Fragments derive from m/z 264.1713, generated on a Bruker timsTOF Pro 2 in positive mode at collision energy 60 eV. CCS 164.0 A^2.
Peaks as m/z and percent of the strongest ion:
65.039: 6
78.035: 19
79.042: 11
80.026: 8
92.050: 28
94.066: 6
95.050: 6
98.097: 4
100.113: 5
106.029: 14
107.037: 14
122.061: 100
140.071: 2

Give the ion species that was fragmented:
[M+H]+
Molecular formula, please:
C14H21N3O2
Structure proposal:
COc1ccnc(CNC(=O)N2CCCCCC2)c1
